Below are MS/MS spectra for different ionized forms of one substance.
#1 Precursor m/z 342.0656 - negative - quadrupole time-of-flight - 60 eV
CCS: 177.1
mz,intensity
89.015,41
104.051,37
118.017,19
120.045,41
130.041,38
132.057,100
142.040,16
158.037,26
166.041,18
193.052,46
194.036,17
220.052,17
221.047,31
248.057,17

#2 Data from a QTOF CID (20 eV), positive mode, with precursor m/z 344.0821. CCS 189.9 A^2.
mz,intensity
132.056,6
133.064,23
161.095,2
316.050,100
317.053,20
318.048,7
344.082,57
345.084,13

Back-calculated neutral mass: 343.0729 from 342.0656 as [M-H]-; 343.0748 from 344.0821 as [M+H]+.
Proposed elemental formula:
C15H13N5O3S
Major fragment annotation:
from the [M-H]- precursor, 132.057 C7H6N3-, 130.041 C7H4N3-, 89.015 C5HN2-
Elucidated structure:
CCc1noc2ncc(S(=O)(=O)Nc3ccc4cn[nH]c4c3)cc12
